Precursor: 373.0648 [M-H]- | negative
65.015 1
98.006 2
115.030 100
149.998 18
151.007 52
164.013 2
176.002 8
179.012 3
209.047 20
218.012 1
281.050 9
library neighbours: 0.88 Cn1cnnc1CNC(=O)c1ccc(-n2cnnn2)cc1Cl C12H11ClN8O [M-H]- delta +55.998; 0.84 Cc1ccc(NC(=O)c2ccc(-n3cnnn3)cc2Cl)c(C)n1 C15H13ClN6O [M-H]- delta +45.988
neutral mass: 374.0717
formula: C16H15ClN6OS
rdbe: 12
groups: amide, benzene ring, thiazole, aryl chloride
name: 2-chloro-N-[1-(4-methyl-1,3-thiazol-2-yl)cyclobutyl]-4-(1H-1,2,3,4-tetrazol-1-yl)benzamide
smiles: Cc1csc(C2(NC(=O)c3ccc(-n4cnnn4)cc3Cl)CCC2)n1
instrument: Bruker timsTOF Pro 2
collision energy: 40 eV
ccs: 190.8
